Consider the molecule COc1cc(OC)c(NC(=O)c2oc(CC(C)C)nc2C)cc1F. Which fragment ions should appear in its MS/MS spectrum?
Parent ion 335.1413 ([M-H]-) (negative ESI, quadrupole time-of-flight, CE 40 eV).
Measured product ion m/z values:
pk 97.065 21, pk 138.092 19, pk 140.015 37, pk 143.032 8, pk 167.001 6, pk 168.007 10, pk 236.090 8, pk 277.098 100, pk 305.099 26
CCS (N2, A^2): 197.3
